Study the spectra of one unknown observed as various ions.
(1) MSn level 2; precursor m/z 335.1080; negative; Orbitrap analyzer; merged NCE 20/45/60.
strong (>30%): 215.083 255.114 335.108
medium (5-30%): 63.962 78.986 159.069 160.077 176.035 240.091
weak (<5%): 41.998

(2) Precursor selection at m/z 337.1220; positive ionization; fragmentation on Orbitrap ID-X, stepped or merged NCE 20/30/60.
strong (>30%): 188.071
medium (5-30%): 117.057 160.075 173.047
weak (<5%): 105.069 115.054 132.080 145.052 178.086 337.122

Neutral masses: 336.1153 from 335.1080 as [M-H]-; 336.1147 from 337.1220 as [M+H]+.
Formula: C16H20N2O4S
Note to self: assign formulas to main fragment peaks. from the [M-H]- precursor, 255.114 C15H15N2O2-; 240.091 C14H12N2O2-; 215.083 C12H11N2O2-; 159.069 C10H9NO-; 78.986 CH3O2S-
Give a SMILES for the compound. CS(=O)(=O)C1CCN(C(=O)c2ccc3c(c2)C(C)(C)C(=O)N3)C1
